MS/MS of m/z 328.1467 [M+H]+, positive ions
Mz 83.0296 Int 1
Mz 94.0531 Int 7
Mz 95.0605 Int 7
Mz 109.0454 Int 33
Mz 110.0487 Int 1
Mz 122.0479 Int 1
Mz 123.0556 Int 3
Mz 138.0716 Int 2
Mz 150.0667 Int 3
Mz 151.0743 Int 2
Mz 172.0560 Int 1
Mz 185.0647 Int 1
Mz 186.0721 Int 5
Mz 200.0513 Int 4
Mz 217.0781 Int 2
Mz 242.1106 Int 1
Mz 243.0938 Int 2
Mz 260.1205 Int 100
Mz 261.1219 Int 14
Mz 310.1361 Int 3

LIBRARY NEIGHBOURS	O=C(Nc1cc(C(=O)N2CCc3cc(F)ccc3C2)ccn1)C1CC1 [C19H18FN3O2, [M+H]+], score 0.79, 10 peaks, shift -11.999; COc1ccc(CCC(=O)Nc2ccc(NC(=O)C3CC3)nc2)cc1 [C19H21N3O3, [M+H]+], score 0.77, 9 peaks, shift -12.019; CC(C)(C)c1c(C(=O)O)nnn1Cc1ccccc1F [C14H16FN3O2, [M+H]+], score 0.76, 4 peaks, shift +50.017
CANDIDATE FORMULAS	C12H24Cl2FN5 (+0.4 ppm), C19H22NO2P (+1.9 ppm), C18H18FN3O2 (+3.4 ppm), C13H18F5N3O (+7.4 ppm); 41 CHNOPSFCl formulas within 10 ppm
FORMULA	C18H18FN3O2
PRECURSOR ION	C18H19FN3O2+
SMILES	CN(Cc1ccccc1F)C(=O)c1ccnc(NC(=O)C2CC2)c1
NAME	2-cyclopropaneamido-N-[(2-fluorophenyl)methyl]-N-methylpyridine-4-carboxamide
INSTRUMENT	Bruker timsTOF Pro 2
COLLISION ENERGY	40 eV
CCS	180.9
